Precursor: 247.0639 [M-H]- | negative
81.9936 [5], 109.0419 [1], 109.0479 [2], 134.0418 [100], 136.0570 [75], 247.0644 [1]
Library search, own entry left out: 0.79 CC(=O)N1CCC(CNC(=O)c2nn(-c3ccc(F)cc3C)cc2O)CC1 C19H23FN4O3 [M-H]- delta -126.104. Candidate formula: C11H9FN4O2. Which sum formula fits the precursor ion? C11H8FN4O2-. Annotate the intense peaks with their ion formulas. 136.0570 C8H7FN-, 134.0418 C8H5FN-. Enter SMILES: O=C(c1nc(=O)[nH][nH]1)N1CCc2ccc(F)cc21. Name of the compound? 5-(6-fluoro-2,3-dihydro-1H-indole-1-carbonyl)-2,3-dihydro-1H-1,2,4-triazol-3-one. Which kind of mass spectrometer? Bruker timsTOF Pro 2. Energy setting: 40 eV. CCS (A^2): 154.5.
